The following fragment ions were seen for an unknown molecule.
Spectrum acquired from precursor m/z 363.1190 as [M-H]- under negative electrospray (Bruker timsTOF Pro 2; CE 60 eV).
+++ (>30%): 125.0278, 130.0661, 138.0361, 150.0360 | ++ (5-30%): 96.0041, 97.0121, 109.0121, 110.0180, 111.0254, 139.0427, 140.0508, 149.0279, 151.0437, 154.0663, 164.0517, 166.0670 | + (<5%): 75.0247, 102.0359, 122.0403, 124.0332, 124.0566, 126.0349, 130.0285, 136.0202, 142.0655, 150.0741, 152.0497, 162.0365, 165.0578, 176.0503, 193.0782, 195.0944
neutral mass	364.1257
formula	C18H21FN2O3S
smiles	COc1cc(N2CCN(Cc3cc(C(=O)O)sc3C)CC2)ccc1F
